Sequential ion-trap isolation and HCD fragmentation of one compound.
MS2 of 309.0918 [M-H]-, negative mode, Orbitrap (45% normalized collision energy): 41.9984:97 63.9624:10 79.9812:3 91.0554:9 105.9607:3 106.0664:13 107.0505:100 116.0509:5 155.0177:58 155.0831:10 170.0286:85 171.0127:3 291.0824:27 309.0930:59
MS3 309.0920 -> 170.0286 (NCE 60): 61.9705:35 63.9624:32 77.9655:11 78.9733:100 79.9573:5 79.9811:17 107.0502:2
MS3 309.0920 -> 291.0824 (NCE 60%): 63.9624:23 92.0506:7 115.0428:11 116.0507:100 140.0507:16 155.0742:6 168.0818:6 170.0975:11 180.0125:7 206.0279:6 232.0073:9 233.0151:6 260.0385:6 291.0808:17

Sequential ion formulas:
C14H17N2O4S- -(C7H9NO2)-> C7H8NO2S-
C14H17N2O4S- -(H2O)-> C14H15N2O3S-
Q: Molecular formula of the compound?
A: C14H18N2O4S
Q: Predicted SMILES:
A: Cc1ccccc1S(=O)(=O)NC(=O)C1CCN(C)C(=O)C1
